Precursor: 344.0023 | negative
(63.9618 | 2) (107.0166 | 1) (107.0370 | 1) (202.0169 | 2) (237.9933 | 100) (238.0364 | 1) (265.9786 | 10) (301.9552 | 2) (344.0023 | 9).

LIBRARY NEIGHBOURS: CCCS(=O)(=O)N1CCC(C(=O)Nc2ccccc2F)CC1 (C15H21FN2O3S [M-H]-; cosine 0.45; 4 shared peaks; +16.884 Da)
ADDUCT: [M-H]-
NEUTRAL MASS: 345.0106
FORMULA: C13H13Cl2N3O2S
FRAGMENTS: 237.9933 C10H6Cl2N3-
SMILES: CC(C)S(=O)(=O)c1ccccc1Nc1nc(Cl)ncc1Cl
INSTRUMENT: Orbitrap ID-X
COLLISION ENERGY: NCE 45
